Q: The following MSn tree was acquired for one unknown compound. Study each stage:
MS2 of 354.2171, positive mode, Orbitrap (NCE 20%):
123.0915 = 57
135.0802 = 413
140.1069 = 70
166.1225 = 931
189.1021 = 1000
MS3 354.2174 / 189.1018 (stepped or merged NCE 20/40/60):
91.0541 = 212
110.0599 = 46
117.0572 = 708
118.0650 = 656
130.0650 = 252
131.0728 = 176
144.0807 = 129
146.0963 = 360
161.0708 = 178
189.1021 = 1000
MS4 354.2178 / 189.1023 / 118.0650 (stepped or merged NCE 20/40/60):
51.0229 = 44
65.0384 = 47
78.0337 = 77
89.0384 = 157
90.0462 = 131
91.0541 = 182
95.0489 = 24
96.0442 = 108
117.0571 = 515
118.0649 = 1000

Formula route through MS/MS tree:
C21H28N3O2+, minus C10H15NO gives C11H13N2O+, minus C3H5NO gives C8H8N+
{"adduct": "[M+H]+", "formula": "C21H27N3O2", "smiles": "COc1ccc(C)cc1CN(C)C(=O)NCC1(c2ccccn2)CCC1"}
